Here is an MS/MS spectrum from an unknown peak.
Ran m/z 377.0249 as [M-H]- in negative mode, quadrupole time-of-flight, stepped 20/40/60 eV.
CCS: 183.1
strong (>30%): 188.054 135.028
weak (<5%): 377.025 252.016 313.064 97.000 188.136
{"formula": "C14H13F3N2O3S2", "groups": "amide; sulfone; benzene ring; thiazole; trifluoromethyl", "smiles": "O=C(CS(=O)(=O)Cc1csc(-c2ccccc2)n1)NCC(F)(F)F"}
